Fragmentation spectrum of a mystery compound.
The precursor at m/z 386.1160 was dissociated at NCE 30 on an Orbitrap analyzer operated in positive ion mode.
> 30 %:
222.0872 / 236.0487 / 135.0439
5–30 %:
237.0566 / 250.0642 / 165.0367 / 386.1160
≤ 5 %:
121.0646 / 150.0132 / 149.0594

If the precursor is [M+H]+, then M = 386.1160 - 1.0073 = 385.1087 Da.
For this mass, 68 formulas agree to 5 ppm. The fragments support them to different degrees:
C14H20ClN7O2S -0.1 ppm, 100%
C15H23F3NO3PS -0.3 ppm, 100%
C13H20N7O3PS +0.3 ppm, 100%
C12H16FN9O3S +1.7 ppm, 100%
C19H19N3O4S -2.3 ppm, 100%
Parsimony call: C19H19N3O4S (-2.3 ppm, RDBE 12) beats C14H20ClN7O2S, which covers the fragments equally but needs more heteroatom kinds.
Identify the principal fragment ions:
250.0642 C11H12N3O2S+, loss of C8H8O2
236.0487 C10H10N3O2S+, loss of C9H10O2
165.0367 C9H9OS+, loss of C10H11N3O3
135.0439 C8H7O2+, loss of C11H13N3O2S; methylenedioxybenzyl or methoxybenzoyl
121.0646 C8H9O+, loss of C11H11N3O3S
Substructures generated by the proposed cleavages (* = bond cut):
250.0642 *CSc1c(C)cnc2c1c(=O)n(C)c(=O)n2C
236.0487 *Sc1c(C)cnc2c1c(=O)n(C)c(=O)n2C
135.0439 *C(=O)c1ccc(OC)cc1
121.0646 *CC(=O)c1ccc(*)cc1
Record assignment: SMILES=COc1ccc(C(=O)CSc2c(C)cnc3c2c(=O)n(C)c(=O)n3C)cc1; formula=C19H19N3O4S
